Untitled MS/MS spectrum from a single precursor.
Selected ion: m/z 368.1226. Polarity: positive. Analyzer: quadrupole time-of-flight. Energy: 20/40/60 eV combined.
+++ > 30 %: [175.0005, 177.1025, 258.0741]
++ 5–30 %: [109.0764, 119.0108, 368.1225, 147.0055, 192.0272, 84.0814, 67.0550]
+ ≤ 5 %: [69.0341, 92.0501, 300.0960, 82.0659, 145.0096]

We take [M+H]+, so the intact neutral weighs 368.1226 - 1.0073 = 367.1153 Da.
Formula: C17H16F3N3O3, +2.6 ppm, RDBE 10 (one of 105 candidates at 10 ppm).
Identify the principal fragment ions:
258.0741 C12H11F3NO2+, loss of C5H6N2O
177.1025 C10H13N2O+, loss of C7H4F3NO2
175.0005 C7H2F3O2+, loss of C10H15N3O
119.0108 C5H2F3+, loss of C12H15N3O3
109.0764 C6H9N2+, loss of C11H8F3NO3
The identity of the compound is O=C(NC1(c2noc(C3CC3)n2)CCCC1)c1cc(F)c(F)c(O)c1F, formula C17H16F3N3O3.
